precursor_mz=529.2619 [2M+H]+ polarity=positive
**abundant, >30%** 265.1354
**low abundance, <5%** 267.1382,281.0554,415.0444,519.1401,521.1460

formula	C14H17FN2O2
precursor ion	C28H35F2N4O4+
instrument	Bruker timsTOF Pro 2
collision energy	20 eV
ccs	216.3
